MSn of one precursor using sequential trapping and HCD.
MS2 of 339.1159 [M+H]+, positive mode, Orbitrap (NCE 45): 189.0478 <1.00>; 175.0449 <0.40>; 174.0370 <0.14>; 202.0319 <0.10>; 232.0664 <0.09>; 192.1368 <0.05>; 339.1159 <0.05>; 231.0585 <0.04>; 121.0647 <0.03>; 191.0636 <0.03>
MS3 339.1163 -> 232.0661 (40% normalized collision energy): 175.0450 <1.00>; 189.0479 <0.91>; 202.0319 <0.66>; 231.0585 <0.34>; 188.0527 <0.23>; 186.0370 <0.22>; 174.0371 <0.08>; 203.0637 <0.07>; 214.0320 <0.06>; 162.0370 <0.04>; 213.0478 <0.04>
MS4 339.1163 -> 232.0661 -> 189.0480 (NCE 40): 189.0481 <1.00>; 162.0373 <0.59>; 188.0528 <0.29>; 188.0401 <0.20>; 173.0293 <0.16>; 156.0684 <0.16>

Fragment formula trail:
C19H19N2O2S+ -(C7H7O)-> C12H12N2OS+ -(C2H3O)-> C10H9N2S+
FORMULA	C19H18N2O2S
SMILES	Cc1ccccc1OCC(=O)NCc1cncc(-c2ccsc2)c1
